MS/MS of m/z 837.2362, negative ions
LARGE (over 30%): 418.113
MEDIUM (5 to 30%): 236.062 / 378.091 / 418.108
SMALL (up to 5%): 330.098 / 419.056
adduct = [2M-H]-
neutral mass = 419.1205
formula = C19H16F3N5O3
fragments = 418.113 C19H15F3N5O3-
instrument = Bruker timsTOF Pro 2
collision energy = 60 eV
ccs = 282.3
